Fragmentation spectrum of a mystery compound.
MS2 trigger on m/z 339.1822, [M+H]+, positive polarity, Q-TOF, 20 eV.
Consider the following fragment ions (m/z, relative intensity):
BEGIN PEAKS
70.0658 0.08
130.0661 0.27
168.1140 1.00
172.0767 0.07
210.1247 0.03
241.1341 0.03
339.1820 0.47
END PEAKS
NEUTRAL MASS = 338.1743
PRECURSOR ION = C19H23N4O2+
FRAGMENTS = 241.1341 C15H17N2O+; 172.0767 C11H10NO+; 168.1140 C8H14N3O+; 130.0661 C9H8N+; 70.0658 C4H8N+
DIAGNOSTIC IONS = 130.0661 = indolylmethyl (quinolinium), 70.0658 = pyrrolinium (proline/pyrrolidine immonium)
FORMULA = C19H22N4O2
RDBE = 11
GROUPS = amide; benzene ring; indole; pyrrolidine
SMILES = CCc1nc(C2CCCN2C(=O)CCc2c[nH]c3ccccc23)no1
NAME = 1-[2-(5-ethyl-1,2,4-oxadiazol-3-yl)pyrrolidin-1-yl]-3-(1H-indol-3-yl)propan-1-one
